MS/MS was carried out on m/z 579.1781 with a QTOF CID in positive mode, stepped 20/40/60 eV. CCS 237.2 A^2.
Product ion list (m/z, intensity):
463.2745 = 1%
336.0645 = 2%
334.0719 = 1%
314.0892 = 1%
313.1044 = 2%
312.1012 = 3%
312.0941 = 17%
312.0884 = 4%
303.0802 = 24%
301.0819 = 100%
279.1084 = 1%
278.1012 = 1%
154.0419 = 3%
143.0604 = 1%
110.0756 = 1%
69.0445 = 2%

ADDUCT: [2M+Na]+
NEUTRAL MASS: 278.0934
FORMULA: C13H15ClN4O
FRAGMENTS: 301.0819 C13H15ClN4NaO+
SMILES: n1cc(NC(=O)NC(C)c2cccc(Cl)c2)cn1C
